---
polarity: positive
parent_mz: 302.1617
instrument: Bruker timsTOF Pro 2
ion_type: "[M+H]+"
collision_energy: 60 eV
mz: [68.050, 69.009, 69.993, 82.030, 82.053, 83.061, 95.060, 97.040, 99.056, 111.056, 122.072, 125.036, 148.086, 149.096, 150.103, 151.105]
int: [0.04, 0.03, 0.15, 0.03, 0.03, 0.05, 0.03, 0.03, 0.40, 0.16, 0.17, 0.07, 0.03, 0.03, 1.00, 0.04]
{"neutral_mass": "301.1539", "fragments": "150.103 C8H12N3+, 125.036 C5H5N2O2+, 122.072 C6H8N3+, 111.056 C5H7N2O+, 99.056 C4H7N2O+", "formula": "C15H19N5O2", "rdbe": "9", "smiles": "c1(C2CC2)nc(C2CC2)n(CCC(=O)Nc2cc(C)on2)n1"}
